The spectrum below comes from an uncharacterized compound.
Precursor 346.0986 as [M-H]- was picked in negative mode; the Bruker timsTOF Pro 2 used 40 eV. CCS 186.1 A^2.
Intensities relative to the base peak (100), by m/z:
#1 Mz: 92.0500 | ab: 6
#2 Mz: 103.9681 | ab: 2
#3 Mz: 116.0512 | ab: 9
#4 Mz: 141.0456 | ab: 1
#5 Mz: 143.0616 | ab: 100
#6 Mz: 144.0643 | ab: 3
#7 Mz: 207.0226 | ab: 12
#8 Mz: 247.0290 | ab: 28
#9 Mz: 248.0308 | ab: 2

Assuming [M-H]-, what neutral mass results? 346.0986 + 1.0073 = 347.1059 Da.
Candidates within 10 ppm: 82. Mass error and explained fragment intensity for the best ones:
C15H14F5N3O +0.5 ppm, 98%
C13H11F2N9O +1.2 ppm, 98%
C15H23ClNO4P +1.6 ppm, 97%
C15H17N5O3S +1.9 ppm, 99%
C10H18ClN9OS +4.4 ppm, 98%
C15H17N5O3S and C15H14F5N3O explain the fragments about equally well. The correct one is C15H17N5O3S (+1.9 ppm, RDBE 10).
My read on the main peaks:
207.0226 C9H7N2O2S-, loss of C6H9N3O
143.0616 C9H7N2-, loss of C6H9N3O3S
Cleavage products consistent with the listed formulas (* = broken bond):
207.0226 *S(=O)(=O)c1cnn(-c2ccccc2)c1
143.0616 *c1cnn(-c2ccccc2)c1
The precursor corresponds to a C15H17N5O3S species with structure CC(C)(C)c1nc(NS(=O)(=O)c2cnn(-c3ccccc3)c2)no1.
